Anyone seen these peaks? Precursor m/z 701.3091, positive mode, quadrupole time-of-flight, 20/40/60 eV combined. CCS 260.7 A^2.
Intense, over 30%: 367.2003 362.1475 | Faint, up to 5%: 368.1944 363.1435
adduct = [2M+Na]+
formula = C19H21N3O3
fragments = 362.1475 C19H21N3NaO3+
